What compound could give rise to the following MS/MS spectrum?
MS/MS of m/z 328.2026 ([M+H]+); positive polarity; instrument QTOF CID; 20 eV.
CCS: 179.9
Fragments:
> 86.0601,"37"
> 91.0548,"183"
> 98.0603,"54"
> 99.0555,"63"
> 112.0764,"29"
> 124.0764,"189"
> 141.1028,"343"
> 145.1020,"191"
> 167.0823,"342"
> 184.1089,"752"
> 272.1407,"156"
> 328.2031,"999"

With [M+H]+ as the ion type, we get M = 328.2026 - 1.0073 = 327.1953.
Searched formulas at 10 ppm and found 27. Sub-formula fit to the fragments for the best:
C11H27ClFN7O +1.1 ppm, 55%
C16H26FN3O3 -1.5 ppm, 93%
C19H25N3O2 +2.0 ppm, 100%
C14H26ClN7 +4.6 ppm, 55%
C16H29N3O2S -8.3 ppm, 93%
Best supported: C19H25N3O2, mass error +2.0 ppm, RDBE 9.
Here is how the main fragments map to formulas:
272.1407 C15H18N3O2+, loss of C4H8
184.1089 C8H14N3O2+, loss of C11H12
167.0823 C8H11N2O2+, loss of C11H15N
145.1020 C11H13+, loss of C8H13N3O2
141.1028 C7H13N2O+, loss of C12H13NO
124.0764 C7H10NO+, loss of C12H16N2O
99.0555 C4H7N2O+, loss of C15H19NO
98.0603 C5H8NO+, loss of C14H18N2O
91.0548 C7H7+, loss of C12H19N3O2; benzyl/tropylium
Our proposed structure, O=C(NC(CC1CC1)c1ccccc1)N1CC(N2CCCC2=O)C1, matches the formula C19H25N3O2.
